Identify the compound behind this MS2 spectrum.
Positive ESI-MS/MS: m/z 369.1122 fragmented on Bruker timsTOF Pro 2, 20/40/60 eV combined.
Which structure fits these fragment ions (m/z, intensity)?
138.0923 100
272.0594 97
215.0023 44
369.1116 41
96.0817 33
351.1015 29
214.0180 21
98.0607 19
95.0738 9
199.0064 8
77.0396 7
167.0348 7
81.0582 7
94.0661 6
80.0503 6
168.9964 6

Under [M+H]+, neutral M equals 369.1122 - 1.0073 = 368.1049 Da.
Mass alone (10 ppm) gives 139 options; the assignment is C16H20N2O6S, error +1.9 ppm, RDBE 8.
What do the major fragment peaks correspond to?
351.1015 C16H19N2O5S+, loss of water (H2O)
272.0594 C11H14NO5S+, loss of C5H7NO
215.0023 C8H7O5S+, loss of C8H14N2O
214.0180 C8H8NO4S+, loss of C8H13NO2
138.0923 C8H12NO+, loss of C8H9NO5S
98.0607 C5H8NO+, loss of C11H13NO5S
96.0817 C6H10N+, loss of C10H11NO6S
All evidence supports C16H20N2O6S with the connectivity CCC(NS(=O)(=O)c1ccc(C(=O)O)cc1OC)c1c(C)noc1C.
